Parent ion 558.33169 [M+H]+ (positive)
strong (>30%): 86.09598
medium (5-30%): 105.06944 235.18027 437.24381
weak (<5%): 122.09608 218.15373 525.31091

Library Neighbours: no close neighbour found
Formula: C34H43N3O4
Class: Amino acids, peptides, and analogues
Groups: amide, benzene ring
Smiles: Cc1cc(CCCC(CC(=O)NO)C(=O)NC(C(=O)NC(C)c2ccccc2)C(C)(C)C)ccc1-c1ccccc1
Instrument: Orbitrap ID-X
Collision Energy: NCE 15
